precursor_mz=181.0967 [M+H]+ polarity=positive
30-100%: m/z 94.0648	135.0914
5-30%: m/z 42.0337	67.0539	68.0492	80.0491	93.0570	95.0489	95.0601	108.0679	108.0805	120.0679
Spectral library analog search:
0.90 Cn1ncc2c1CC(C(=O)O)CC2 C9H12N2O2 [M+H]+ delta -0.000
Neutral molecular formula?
C9H12N2O2
Q: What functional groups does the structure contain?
carboxylic acid; pyrazole
Molecular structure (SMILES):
Cn1cc2c(n1)CCCC2C(=O)O
Which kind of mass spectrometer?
Orbitrap ID-X
Collision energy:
NCE 60
